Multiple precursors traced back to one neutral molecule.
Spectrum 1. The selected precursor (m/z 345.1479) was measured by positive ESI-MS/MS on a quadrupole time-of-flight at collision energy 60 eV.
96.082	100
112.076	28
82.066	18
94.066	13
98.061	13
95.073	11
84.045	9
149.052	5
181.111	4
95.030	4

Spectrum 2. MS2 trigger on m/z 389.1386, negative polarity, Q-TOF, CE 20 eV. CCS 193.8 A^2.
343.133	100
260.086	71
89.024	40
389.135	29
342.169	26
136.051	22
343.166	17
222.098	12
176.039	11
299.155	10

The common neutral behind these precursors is 344.1406 from 345.1479 as [M+H]+, 344.1404 from 389.1386 as [M+HCOO]-.
- Deduce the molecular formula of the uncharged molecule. C16H17FN6O2
- Note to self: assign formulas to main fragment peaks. from the [M+H]+ precursor, 112.076 C6H10NO+; 98.061 C5H8NO+; 96.082 C6H10N+; 94.066 C6H8N+; 82.066 C5H8N+
- Enter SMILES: OC1(Cn2ccnn2)CCN(Cc2nc(-c3ccc(F)cc3)no2)C1
